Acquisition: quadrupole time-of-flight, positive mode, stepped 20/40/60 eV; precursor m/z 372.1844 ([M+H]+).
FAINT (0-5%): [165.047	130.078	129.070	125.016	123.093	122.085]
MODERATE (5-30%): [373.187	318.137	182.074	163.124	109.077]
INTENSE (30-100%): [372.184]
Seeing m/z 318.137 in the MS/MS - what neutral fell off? C4H6. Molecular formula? C21H26ClN3O. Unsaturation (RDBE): 10. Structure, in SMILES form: Cc1nn(CC2CC2)c(C)c1CC(=O)NC1(c2ccc(Cl)cc2)CC1C. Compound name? N-[1-(4-chlorophenyl)-2-methylcyclopropyl]-2-[1-(cyclopropylmethyl)-3,5-dimethyl-1H-pyrazol-4-yl]acetamide.
